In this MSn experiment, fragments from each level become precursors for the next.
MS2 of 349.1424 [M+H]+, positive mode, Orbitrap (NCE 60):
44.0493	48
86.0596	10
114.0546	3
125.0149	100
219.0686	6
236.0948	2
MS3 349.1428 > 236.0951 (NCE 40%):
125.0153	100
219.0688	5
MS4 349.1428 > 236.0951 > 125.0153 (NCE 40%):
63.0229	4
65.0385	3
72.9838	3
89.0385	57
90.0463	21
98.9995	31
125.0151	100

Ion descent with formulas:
C17H22ClN4O2+ -(C5H7NO2)-> C12H15ClN3+ -(C5H9N3)-> C7H6Cl+
Best-fit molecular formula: C17H21ClN4O2. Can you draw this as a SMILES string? CC(=O)N(C)CC(=O)NCCc1cn(Cc2ccc(Cl)cc2)cn1.
